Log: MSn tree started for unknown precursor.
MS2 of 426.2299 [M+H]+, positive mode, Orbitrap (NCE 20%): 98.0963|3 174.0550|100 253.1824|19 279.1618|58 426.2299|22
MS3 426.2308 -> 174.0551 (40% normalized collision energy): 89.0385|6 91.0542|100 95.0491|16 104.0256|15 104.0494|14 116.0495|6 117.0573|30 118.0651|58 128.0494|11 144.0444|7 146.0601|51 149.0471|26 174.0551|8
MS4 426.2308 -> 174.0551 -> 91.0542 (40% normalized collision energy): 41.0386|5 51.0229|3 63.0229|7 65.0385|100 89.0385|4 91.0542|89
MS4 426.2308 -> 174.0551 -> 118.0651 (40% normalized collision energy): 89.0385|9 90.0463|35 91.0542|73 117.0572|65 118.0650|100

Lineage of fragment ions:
C23H29FN5O2+ -(C13H21FN4)-> C10H8NO2+ -(C2O2)-> C8H8N+
- What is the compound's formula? C23H28FN5O2
- Any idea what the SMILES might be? C1CC(CN(C)c2ncnc(CC)c2F)CCN1C(=O)c1[nH]c2ccccc2c1OC
